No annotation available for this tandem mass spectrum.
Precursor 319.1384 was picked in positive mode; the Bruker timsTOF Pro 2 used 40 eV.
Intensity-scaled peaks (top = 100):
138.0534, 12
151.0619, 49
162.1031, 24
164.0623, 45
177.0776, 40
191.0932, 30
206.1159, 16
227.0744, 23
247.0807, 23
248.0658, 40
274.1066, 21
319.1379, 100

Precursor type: [M+H]+. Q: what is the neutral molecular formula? C13H17F3N4O2. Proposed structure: CC1(C)CN(c2ccc(C(N)=O)nn2)CC(C)(C(F)(F)F)O1. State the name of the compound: 6-[2,2,6-trimethyl-6-(trifluoromethyl)morpholin-4-yl]pyridazine-3-carboxamide.
